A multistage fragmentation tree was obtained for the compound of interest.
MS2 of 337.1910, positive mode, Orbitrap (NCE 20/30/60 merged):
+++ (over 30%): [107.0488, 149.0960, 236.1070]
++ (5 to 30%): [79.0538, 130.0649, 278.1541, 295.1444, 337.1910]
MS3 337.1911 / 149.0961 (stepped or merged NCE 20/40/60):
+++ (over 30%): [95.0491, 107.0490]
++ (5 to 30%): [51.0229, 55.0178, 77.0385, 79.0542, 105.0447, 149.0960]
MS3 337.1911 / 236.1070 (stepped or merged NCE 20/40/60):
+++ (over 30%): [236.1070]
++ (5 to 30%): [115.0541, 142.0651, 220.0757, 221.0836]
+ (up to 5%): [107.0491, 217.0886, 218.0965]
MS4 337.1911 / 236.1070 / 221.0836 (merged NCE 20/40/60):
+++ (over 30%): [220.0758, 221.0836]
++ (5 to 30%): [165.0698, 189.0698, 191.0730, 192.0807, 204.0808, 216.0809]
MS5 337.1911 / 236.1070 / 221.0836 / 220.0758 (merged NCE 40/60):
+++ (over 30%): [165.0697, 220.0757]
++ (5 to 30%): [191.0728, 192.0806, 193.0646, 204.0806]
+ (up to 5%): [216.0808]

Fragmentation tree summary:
C21H25N2O2+, minus C11H12N2O gives C10H13O+
1. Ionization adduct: [M+H]+
2. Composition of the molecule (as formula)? C21H24N2O2
3. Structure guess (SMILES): CC(C)Oc1cccc(CN(C)C(=O)Cc2c[nH]c3ccccc23)c1
